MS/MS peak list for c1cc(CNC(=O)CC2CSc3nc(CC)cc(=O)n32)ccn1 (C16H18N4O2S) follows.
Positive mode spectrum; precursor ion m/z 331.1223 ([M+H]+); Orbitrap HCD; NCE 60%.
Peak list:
54.0336 -> I=2 C3H4N+ / 65.0383 -> I=6 / 80.0492 -> I=2 C5H6N+ / 81.0332 -> I=2 C5H5O+ / 92.0492 -> I=100 C6H6N+ / 93.0570 -> I=4 C6H7N+ / 107.0601 -> I=2 C6H7N2+ / 108.0806 -> I=3 / 110.0599 -> I=2 / 136.0756 -> I=46 / 140.0164 -> I=7 C6H6NOS+ / 162.0788 -> I=6 C9H10N2O+ / 175.0868 -> I=9 C10H11N2O+ / 181.0431 -> I=4 C8H9N2OS+ / 195.0588 -> I=23 C9H11N2OS+ / 223.0540 -> I=2 C10H11N2O2S+
